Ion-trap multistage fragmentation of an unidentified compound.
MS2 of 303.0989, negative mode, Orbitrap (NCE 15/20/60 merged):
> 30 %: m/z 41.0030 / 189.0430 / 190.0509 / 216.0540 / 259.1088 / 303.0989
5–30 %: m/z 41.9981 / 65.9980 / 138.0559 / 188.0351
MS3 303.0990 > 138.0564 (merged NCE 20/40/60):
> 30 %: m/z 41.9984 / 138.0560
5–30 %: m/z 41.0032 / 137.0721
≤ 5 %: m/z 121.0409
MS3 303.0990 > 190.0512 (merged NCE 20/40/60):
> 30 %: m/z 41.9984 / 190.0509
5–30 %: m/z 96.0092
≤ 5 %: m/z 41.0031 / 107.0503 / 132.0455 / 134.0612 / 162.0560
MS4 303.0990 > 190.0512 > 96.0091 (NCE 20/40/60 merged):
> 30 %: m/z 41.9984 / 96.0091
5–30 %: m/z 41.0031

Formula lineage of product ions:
C15H15N2O5- -(C8H7NO3)-> C7H8NO2-
C15H15N2O5- -(C5H7NO2)-> C10H8NO3- -(C6H6O)-> C4H2NO2-
{"adduct": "[M-H]-", "formula": "C15H16N2O5", "smiles": "CC(C)c1cc(C(=O)N2CCc3occc3C2C(=O)O)on1"}
